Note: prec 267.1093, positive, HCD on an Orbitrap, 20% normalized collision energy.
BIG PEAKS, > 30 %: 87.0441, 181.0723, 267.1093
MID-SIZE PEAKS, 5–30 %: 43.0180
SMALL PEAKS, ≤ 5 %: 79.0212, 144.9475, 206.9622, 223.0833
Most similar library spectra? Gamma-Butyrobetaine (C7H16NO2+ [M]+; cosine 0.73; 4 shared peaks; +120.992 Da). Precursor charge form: [M+H]+. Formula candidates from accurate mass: C11H20ClFN2S (+0.2 ppm), C11H14N4O4 (+1.9 ppm), C8H15FN4O5 (-2.3 ppm), C14H13F3N2 (-4.0 ppm), C10H19ClN2O4 (-4.9 ppm); 9 CHNOPSFCl formulas within 5 ppm. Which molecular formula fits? C11H14N4O4. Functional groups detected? imidazole, pyrimidine. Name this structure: Doxofylline. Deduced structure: C1(Cn2cnc3c2c(=O)n(C)c(=O)n3C)OCCO1.
